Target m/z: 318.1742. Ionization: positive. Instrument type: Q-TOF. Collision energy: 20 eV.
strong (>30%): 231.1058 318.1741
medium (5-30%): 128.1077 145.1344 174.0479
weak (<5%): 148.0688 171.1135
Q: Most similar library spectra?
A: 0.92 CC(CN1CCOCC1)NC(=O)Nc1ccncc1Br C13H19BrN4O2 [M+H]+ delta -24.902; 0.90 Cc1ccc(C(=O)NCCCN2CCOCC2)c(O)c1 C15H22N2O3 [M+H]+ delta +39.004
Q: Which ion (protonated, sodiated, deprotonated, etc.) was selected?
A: [M+H]+
Q: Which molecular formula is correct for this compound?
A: C13H21F2N5O2
Q: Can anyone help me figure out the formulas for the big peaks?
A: 231.1058 C9H13F2N4O+; 145.1344 C7H17N2O+; 128.1077 C7H14NO+
Q: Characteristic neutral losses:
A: C4H9NO (morpholine) to 231.1058
Q: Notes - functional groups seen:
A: tertiary amine; urea; morpholine; pyrazole
Q: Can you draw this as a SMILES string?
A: CC(CNC(=O)Nc1ccn(CC(F)F)n1)N1CCOCC1
Q: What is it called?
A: 3-[1-(2,2-difluoroethyl)-1H-pyrazol-3-yl]-1-[2-(morpholin-4-yl)propyl]urea
